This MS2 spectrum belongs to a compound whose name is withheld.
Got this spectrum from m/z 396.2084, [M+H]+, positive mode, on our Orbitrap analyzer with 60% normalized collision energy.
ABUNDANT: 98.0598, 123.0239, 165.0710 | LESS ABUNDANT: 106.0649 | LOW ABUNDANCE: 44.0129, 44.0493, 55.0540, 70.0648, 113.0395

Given [M+H]+, one obtains M = 396.2084 - 1.0073 = 395.2011 Da.
Against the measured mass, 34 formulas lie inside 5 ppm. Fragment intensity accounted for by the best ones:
C23H26FN3O2 +0.6 ppm, 100%
C13H24F3N9O2 +1.6 ppm, 100%
C20H27F2N3O3 -2.3 ppm, 100%
Tied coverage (C23H26FN3O2 / C13H24F3N9O2). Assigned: C23H26FN3O2 | +0.6 ppm | RDBE 12
Product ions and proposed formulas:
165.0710 C10H10FO+, loss of C13H17N3O
123.0239 C7H4FO+, loss of C16H23N3O
106.0649 C7H8N+, loss of C16H19FN2O2
98.0598 C5H8NO+, loss of C18H19FN2O
55.0540 C4H7+, loss of C19H20FN3O2
Rough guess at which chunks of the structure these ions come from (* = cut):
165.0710 *CCCC(=O)c1ccc(F)cc1
123.0239 *C(=O)c1ccc(F)cc1
106.0649 *CN(*)c1ccccc1
We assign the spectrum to spiperone, formula C23H26FN3O2, SMILES O=C(CCCN1CCC2(CC1)C(=O)NCN2c1ccccc1)c1ccc(F)cc1.
Which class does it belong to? Carbonyl compounds
